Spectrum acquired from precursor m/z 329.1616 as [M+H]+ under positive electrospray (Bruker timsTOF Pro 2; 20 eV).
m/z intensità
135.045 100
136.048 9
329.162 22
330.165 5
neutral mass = 328.1535
candidate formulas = C10H20N10OS (+0.3 ppm), C11H26Cl2N6O (-0.6 ppm), C17H20N4O3 (+2.4 ppm), C15H19F3N4O (+9.8 ppm), C22H20N2O (-9.9 ppm); 44 CHNOPSFCl formulas within 10 ppm
formula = C17H20N4O3
fragments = 135.045 C8H7O2+
smiles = c1cnc(N2CCN(C(=O)c3ccc(OC)cc3)CC2)nc1OC
